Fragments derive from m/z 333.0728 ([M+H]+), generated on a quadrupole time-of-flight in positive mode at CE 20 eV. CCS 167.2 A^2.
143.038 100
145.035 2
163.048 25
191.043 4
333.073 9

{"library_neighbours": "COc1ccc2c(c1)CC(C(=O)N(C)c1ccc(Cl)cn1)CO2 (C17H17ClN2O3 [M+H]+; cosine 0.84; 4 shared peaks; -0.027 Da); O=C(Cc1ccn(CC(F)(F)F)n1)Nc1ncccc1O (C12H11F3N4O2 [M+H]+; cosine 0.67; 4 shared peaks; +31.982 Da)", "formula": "C13H12ClF3N4O", "precursor_ion": "C13H13ClF3N4O+", "fragments": "163.048 C6H6F3N2+", "smiles": "CN(C(=O)Cc1ccn(CC(F)(F)F)n1)c1ccc(Cl)cn1"}
